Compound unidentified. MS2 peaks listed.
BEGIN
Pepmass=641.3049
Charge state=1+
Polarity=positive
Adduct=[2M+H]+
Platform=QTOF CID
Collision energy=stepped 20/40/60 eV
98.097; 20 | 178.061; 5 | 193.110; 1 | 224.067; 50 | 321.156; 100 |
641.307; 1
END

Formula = C15H20N4O4
Smiles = C1(=O)CC(C(=O)Nc2ccn(CC(=O)O)n2)CN1C1CCCC1
